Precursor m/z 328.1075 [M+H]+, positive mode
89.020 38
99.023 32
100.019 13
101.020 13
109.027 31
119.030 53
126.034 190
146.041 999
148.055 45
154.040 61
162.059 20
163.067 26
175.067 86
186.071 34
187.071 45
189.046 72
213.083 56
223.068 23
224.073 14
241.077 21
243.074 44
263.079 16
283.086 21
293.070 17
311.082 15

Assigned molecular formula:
C15H13F4N3O
Q: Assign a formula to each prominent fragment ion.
186.071 C12H9FN+; 148.055 C9H7FN+; 146.041 C6H6F2NO+; 126.034 C9H4N+; 119.030 C5H5F2O+; 109.027 C4H4F3+; 89.020 C4H3F2+
RDBE:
9
Which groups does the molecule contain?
amide, benzene ring, pyridine, pyrrolidine, trifluoromethyl, aryl fluoride
Assigned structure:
NC(=O)C1CN(c2ccc3ccc(F)cc3n2)CC1C(F)(F)F
Instrument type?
Bruker timsTOF Pro 2
CE:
60 eV
CCS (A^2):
166.7
